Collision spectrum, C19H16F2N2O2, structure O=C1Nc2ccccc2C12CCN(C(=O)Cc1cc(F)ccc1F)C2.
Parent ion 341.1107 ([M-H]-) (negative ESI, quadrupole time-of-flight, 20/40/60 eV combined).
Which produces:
(144.0462,19)
(153.0157,5)
(187.0882,100)
(341.1116,8)
